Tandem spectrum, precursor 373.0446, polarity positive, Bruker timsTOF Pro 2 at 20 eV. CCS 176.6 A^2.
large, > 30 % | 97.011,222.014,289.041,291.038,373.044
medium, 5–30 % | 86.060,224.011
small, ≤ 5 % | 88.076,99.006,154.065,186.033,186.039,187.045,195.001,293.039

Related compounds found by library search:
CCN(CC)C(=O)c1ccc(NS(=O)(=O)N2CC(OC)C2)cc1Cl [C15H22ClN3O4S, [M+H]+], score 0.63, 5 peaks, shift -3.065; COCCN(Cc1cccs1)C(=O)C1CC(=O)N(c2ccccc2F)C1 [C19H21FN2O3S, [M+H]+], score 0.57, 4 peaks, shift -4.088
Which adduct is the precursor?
[M+H]+
Exact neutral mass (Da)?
372.0369
Possible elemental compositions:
C15H17ClN2O3S2 (+1.1 ppm), C10H18Cl2F3N2O3P (-2.9 ppm), C13H13FN4O4S2 (+3.0 ppm), C16H15F2O4PS (-6.3 ppm); 206 CHNOPSFCl formulas within 10 ppm
Give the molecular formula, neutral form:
C15H17ClN2O3S2
Can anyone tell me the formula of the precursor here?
C15H18ClN2O3S2+
Fragment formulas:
289.041 C11H14ClN2O3S+, 222.014 C11H9ClNS+, 97.011 C5H5S+, 86.060 C4H8NO+
Putative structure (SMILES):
O=S(=O)(c1cc(NCc2cccs2)ccc1Cl)N1CCOCC1
